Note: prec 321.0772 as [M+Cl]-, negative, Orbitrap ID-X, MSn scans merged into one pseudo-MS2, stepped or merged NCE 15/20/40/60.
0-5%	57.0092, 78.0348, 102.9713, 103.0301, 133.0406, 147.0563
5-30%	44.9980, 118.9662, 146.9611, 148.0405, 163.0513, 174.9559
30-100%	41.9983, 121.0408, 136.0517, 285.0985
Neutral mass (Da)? 286.1066
Q: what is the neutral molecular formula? C14H14N4O3
Parent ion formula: C14H14ClN4O3-
Fragmentation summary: 148.0405 C8H6NO2-; 121.0408 C6H5N2O-; 41.9983 CNO-
Output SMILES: c1nc(C)c(O)c(C=NNC(=O)c2ccncc2)c1CO
Which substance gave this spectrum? Pyridoxal isonicotinoyl hydrazone
